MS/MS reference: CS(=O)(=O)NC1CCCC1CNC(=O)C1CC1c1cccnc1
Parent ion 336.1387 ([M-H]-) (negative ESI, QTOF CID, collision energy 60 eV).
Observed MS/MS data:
strong (>30%): 78.9751 93.9976
medium (5-30%): 116.0499 118.0663
weak (<5%): 63.9629 92.0509 160.0433
Collision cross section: 180.1
